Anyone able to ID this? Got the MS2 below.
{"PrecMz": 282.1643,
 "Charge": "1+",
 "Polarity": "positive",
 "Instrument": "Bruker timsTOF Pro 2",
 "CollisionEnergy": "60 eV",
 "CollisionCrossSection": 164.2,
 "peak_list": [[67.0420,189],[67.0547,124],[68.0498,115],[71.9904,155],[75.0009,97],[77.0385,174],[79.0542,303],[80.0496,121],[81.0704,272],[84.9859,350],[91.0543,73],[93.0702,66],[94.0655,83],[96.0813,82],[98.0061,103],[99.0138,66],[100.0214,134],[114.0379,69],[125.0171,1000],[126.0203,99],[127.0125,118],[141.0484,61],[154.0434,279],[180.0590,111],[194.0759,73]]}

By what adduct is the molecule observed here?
[M+H]+
How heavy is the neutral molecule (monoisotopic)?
281.1562
Assign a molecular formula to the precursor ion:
C14H24N3OS+
Determine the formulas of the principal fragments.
154.0434 C6H8N3S+; 125.0171 C5H5N2S+; 84.9859 C2HN2S+; 81.0704 C6H9+; 79.0542 C6H7+; 68.0498 C4H6N+; 67.0547 C5H7+; 67.0420 C4H5N+
Deduce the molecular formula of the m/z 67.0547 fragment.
C5H7+
Seeing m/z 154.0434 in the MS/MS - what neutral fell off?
C8H16O
What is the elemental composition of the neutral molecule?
C14H23N3OS
RDBE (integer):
5
Functional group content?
alcohol, aniline nitrogen, piperidine
Give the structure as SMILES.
CC(C)C1(CO)CCCN(c2nnc(C3CC3)s2)C1
